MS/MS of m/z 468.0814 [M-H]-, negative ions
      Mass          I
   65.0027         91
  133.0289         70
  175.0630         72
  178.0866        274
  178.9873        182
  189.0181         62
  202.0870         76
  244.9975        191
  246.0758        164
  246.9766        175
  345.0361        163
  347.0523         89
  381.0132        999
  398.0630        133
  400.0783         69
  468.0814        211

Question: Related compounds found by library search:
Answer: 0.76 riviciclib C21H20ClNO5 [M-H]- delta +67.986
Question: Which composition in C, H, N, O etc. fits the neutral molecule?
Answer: C22H19ClF3NO5
Question: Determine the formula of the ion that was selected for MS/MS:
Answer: C22H18ClF3NO5-
Question: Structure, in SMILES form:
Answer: CN1CCC(c2c(O)cc(O)c3c(=O)cc(-c4ccc(C(F)(F)F)cc4Cl)oc23)C1CO
Question: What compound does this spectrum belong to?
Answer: Voruciclib
Question: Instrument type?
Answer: Orbitrap ID-X
Question: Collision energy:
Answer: 60% (normalized)
